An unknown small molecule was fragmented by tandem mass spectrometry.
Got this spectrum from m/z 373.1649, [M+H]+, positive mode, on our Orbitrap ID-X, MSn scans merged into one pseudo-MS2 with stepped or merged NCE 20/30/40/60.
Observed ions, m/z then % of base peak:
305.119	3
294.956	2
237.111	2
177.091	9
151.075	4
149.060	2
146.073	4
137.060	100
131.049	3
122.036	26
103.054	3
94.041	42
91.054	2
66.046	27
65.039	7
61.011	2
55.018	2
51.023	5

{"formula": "C21H24O6", "smiles": "c1cc(CC2COC(=O)C2Cc2ccc(O)c(OC)c2)cc(OC)c1OC", "name": "Arctigenin"}
